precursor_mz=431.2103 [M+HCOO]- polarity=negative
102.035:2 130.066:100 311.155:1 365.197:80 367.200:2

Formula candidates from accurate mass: C21H27FN4O2 (+0.8 ppm), C18H33F3O3S (+4.8 ppm), C17H33ClF2N2O3 (-6.9 ppm); 69 CHNOPSFCl formulas within 10 ppm. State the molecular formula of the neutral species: C21H27FN4O2. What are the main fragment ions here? 365.197 C21H25N4O2-, 130.066 C9H8N-. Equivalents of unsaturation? 10. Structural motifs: urea; benzene ring; pyrazole. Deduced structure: C1c2ccccc2C(NC(=O)NCC2CCCOC2c2ccnn2CC)C1F. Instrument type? Bruker timsTOF Pro 2. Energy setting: 40 eV. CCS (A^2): 215.8.
